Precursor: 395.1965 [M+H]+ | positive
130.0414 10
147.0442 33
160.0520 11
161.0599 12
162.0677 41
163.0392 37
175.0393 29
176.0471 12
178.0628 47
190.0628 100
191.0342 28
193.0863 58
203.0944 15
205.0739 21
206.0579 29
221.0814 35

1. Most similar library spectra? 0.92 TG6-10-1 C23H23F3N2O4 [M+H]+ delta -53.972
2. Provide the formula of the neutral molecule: C23H26N2O4
3. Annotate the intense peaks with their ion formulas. 193.0863 C11H13O3+; 190.0628 C11H10O3+; 178.0628 C10H10O3+; 163.0392 C9H7O3+; 162.0677 C10H10O2+
4. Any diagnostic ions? 163.0392 = caffeoyl acylium, 147.0442 = coumaroyl acylium
5. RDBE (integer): 12
6. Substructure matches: amide, methoxy, benzene ring, indole
7. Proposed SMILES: COc1cc(C=CC(=O)NCCn2c(C)cc3ccccc32)cc(OC)c1OC
8. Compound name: TG4-155
9. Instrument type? Orbitrap ID-X
10. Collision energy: 60% (normalized)
